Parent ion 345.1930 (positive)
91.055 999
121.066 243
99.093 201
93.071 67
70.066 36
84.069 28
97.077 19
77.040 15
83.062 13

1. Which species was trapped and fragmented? [M+H]+
2. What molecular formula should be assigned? C18H24N4O3
3. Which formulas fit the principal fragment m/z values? 121.066 C8H9O+; 99.093 C5H11N2+; 91.055 C7H7+
4. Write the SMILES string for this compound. CCc1nc(CN2CCN(C(=O)Cc3ccccc3OC)CC2)no1
5. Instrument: Bruker timsTOF Pro 2
6. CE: 60 eV
7. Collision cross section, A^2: 186.2
